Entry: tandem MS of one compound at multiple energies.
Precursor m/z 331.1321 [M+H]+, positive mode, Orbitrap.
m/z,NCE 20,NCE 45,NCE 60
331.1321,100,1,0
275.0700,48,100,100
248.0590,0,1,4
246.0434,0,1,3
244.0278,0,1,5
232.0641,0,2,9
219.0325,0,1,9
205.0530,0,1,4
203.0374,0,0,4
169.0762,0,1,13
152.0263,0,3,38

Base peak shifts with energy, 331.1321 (C17H20ClN4O+) first, then 275.0700 (C13H12ClN4O+) at the top of the ramp.
{"fragments": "275.0700 C13H12ClN4O+", "formula": "C17H19ClN4O", "smiles": "CCCCOc1nnc(C)c2c(C)n(-c3ccccc3Cl)nc12"}
